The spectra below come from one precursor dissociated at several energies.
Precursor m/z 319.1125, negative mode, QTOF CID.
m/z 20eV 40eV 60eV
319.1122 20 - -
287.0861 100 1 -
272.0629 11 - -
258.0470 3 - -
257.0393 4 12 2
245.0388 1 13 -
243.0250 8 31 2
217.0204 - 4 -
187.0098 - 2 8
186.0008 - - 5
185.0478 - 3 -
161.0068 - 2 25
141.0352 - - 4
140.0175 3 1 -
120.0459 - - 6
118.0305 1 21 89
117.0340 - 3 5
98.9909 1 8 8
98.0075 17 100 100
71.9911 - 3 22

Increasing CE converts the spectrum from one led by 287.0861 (C15H15N2O2S-) to one led by 98.0075 (C4H4NS-).
Q: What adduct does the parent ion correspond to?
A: [M-H]-
Q: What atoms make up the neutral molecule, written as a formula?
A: C16H20N2O3S
Q: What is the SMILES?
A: CCOc1ccc(C(COC)NC(=O)c2csnc2C)cc1
